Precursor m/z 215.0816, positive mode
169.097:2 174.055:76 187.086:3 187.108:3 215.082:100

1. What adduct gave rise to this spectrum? [M+H-H2O]+
2. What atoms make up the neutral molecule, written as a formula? C12H12N2O3
3. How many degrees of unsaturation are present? 8
4. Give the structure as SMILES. Cn1c(CCC(=O)O)nc2ccccc2c1=O
5. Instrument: Orbitrap ID-X
6. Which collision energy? NCE 20%
